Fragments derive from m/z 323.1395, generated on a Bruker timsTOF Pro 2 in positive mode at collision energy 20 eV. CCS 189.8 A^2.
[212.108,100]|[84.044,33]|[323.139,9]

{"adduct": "[M+H]+", "candidate_formulas": "C12H18N8OS (-0.6 ppm), C19H18N2O3 (+1.5 ppm), C11H22F4N2O2S (-4.9 ppm), C17H15FN6 (-6.2 ppm); 48 CHNOPSFCl formulas within 10 ppm", "formula": "C19H18N2O3", "fragments": "212.108 C14H14NO+; 84.044 C4H6NO+", "smiles": "O=C1CCC(C(=O)Nc2cccc(-c3ccc4c(c3)CCO4)c2)N1", "name": "(2R)-N-[3-(2,3-dihydro-1-benzofuran-5-yl)phenyl]-5-oxopyrrolidine-2-carboxamide"}
